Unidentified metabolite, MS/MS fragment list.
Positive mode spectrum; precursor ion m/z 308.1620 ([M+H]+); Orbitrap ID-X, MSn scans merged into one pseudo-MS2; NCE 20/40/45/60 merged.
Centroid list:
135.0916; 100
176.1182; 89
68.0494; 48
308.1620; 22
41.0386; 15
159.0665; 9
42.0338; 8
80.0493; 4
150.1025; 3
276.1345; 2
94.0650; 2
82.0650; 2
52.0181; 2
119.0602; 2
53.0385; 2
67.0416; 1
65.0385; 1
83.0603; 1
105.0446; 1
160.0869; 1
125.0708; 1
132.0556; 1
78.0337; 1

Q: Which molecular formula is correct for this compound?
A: C16H17N7
Q: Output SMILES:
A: CN(c1ccnc(C2CC2)n1)C1CN(c2nccnc2C#N)C1
